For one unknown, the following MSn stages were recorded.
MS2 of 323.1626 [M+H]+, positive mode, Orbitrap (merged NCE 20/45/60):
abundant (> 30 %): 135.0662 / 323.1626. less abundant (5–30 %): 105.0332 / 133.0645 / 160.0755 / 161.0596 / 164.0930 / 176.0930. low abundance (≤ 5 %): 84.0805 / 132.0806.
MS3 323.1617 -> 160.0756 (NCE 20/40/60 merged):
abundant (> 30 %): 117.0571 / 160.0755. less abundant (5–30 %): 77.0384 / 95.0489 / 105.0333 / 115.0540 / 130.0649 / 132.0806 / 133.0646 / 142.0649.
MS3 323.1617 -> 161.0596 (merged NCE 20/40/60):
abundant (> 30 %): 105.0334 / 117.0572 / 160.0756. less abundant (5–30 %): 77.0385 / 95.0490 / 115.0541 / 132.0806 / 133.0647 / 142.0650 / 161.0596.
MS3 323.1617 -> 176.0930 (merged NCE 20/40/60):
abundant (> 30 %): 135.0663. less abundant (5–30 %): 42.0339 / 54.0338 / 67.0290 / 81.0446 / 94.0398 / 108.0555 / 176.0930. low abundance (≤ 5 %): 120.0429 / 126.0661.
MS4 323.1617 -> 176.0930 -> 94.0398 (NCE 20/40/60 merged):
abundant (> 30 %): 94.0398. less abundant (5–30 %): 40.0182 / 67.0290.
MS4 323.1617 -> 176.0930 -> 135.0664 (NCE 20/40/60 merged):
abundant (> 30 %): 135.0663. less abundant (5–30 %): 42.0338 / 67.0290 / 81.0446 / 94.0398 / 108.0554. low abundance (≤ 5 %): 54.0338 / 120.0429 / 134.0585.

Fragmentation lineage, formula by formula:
C17H19N6O+ -(C7H9N5)-> C10H10NO+
C17H19N6O+ -(C9H9NO)-> C8H10N5+ -(C2H3N)-> C6H7N4+
What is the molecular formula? C17H18N6O
Candidate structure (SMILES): Cc1nnc2c(N3CC4CC(C3)c3cccc(=O)n3C4)nccn12
Library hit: 11-{3-methyl-[1,2,4]triazolo[4,3-a]pyrazin-8-yl}-7,11-diazatricyclo[7.3.1.0^{2,7}]trideca-2,4-dien-6-one
